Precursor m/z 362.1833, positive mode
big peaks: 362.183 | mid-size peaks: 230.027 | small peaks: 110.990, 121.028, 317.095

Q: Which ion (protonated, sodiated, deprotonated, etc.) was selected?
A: [M+Na]+
Q: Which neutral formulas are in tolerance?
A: C20H25N3O2 (-1.8 ppm), C13H22FN9O (+2.8 ppm), C15H28F3N3S (-4.5 ppm); 14 CHNOPSFCl formulas within 5 ppm
Q: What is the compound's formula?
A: C20H25N3O2
Q: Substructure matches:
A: amide; benzene ring; piperidine
Q: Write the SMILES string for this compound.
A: C(=O)(C(CC)c1ccccc1)N1CCC(c2nnc(C3CC3)o2)CC1
Q: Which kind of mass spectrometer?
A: Orbitrap ID-X
Q: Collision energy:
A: merged NCE 20/45/60
